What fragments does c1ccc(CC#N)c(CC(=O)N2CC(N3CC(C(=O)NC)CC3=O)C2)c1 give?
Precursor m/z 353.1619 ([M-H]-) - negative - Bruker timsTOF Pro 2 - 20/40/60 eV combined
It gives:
mz,intensity
84.0464,20
112.0406,100
130.0656,3
156.0444,2
240.1140,12
353.1629,7
Ion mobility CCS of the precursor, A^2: 179.9
